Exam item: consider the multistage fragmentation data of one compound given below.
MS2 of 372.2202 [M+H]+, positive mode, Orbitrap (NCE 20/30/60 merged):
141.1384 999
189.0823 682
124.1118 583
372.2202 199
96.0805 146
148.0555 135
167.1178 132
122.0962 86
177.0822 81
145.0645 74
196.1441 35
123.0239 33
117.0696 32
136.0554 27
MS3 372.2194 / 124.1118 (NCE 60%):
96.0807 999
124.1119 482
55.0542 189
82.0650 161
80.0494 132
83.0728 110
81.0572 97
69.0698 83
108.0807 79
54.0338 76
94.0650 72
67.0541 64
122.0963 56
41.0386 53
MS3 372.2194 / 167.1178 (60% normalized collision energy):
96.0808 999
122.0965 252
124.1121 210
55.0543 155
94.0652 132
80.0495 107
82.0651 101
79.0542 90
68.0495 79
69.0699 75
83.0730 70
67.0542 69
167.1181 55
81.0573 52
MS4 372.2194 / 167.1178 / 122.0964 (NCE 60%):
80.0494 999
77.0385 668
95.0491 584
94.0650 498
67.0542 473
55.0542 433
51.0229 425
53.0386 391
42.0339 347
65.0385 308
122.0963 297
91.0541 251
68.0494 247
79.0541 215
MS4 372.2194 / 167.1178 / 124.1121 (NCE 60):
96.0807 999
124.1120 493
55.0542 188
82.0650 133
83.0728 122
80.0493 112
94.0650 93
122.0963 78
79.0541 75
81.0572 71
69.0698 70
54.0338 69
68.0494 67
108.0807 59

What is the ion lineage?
C20H27FN5O+, minus C12H13FN4O gives C8H14N+
C20H27FN5O+, minus C11H12FN3 gives C9H15N2O+, minus CH3NO gives C8H12N+
C20H27FN5O+, minus C11H12FN3 gives C9H15N2O+, minus CHNO gives C8H14N+
Formula: C20H26FN5O
Smiles: Cc1nn(-c2ccc(F)cc2)cc1CNC(=O)NC1CCN2CCCCC12
